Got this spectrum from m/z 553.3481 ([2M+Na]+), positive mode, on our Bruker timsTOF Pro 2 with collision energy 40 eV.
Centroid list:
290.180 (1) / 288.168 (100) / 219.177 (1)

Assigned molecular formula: C14H23N3O2
Product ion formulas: 288.168 C14H23N3NaO2+
